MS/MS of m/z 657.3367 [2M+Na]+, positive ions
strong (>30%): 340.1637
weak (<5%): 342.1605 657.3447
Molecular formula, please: C17H23N3O3
Label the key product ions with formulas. 340.1637 C17H23N3NaO3+
Instrument: Bruker timsTOF Pro 2
Collision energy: stepped 20/40/60 eV
Collision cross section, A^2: 263.5
